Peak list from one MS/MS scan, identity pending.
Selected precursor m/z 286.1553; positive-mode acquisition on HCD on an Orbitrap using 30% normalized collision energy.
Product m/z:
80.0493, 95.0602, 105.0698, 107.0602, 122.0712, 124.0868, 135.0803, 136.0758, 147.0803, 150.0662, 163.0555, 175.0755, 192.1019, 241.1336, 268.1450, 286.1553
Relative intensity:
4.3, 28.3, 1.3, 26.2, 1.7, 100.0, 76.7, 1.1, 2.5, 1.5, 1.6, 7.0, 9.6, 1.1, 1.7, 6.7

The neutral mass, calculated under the [M+H]+ assumption, is 286.1553 - 1.0073 = 285.1480 Da.
How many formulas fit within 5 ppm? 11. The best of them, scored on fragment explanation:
C16H19N3O2 +1.0 ppm, 99%
C13H20FN3O3 -3.0 ppm, 97%
C11H20ClN7 +4.0 ppm, 96%
The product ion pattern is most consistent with C16H19N3O2 (mass error +1.0 ppm, RDBE 9).
Interpretation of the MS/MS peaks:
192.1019 C11H14NO2+, loss of C5H6N2
135.0803 C9H11O+, loss of C7H9N3O
124.0868 C6H10N3+, loss of C10H10O2
107.0602 C6H7N2+, loss of C10H13NO2
95.0602 C5H7N2+, loss of C11H13NO2
Spectrum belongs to 2-(3-methoxyphenyl)-1-{1H,4H,5H,6H,7H-pyrazolo[4,3-c]pyridin-5-yl}propan-1-one (C16H19N3O2); structure given as COc1cccc(C(C)C(=O)N2CCc3[nH]ncc3C2)c1.
